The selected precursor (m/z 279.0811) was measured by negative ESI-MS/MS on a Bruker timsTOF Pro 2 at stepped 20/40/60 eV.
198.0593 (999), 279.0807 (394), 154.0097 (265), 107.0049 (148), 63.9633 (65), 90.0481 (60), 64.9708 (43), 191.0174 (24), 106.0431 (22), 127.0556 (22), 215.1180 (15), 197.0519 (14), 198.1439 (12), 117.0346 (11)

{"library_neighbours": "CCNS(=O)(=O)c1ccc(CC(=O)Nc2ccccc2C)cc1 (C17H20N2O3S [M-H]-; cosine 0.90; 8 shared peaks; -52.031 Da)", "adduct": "[M-H]-", "neutral_mass": "280.0882", "formula": "C13H16N2O3S", "precursor_ion": "C13H15N2O3S-", "fragments": "198.0593 C9H12NO2S-; 154.0097 C7H6O2S-; 107.0049 C2H5NO2S-; 90.0481 C7H6-; 64.9708 HO2S-; 63.9633 O2S-", "groups": "amide; sulfonamide; benzene ring; alkyne", "smiles": "C#CCNC(=O)Cc1ccc(S(=O)(=O)NCC)cc1"}
